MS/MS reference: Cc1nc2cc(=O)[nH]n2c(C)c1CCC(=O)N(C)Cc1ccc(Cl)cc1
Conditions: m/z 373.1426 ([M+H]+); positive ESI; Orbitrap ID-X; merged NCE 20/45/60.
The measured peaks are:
# m/e,Intensity [%]
94.065,3
121.076,7
125.015,74
148.087,18
176.082,100
178.061,3
190.098,9
218.093,25
373.142,44
